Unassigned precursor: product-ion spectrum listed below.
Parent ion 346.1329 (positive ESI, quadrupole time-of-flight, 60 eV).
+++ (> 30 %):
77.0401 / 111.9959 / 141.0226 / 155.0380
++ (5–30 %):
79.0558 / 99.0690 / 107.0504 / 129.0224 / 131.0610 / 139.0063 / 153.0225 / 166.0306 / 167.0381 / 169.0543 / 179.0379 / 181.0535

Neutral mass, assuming [M+H]+: 346.1329 - 1.0073 = 345.1256 Da.
Against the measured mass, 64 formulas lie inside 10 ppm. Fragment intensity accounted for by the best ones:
C16H19N5O2S -0.9 ppm, 100%
C10H18F3N5O5 -1.1 ppm, 100%
C18H20ClN3O2 +3.5 ppm, 100%
Coverage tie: C18H20ClN3O2 and C16H19N5O2S. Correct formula C18H20ClN3O2, mass error +3.5 ppm, RDBE 10.
Diagnostic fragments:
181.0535 C9H10ClN2+, loss of C9H11NO2
155.0380 C7H8ClN2+, loss of C11H13NO2
153.0225 C7H6ClN2+, loss of C11H15NO2
141.0226 C6H6ClN2+, loss of C12H15NO2
111.9959 C5H3ClN+, loss of C13H18N2O2
107.0504 C7H7O+, loss of C11H14ClN3O
77.0401 C6H5+, loss of C12H16ClN3O2; phenyl
Annotation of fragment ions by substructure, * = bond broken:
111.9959 *c1ncccc1Cl
107.0504 *COc1ccccc1
77.0401 *c1ccccc1
Hence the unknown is O=C(COc1ccccc1)N1CCCN(c2ncccc2Cl)CC1, corresponding to C18H20ClN3O2.
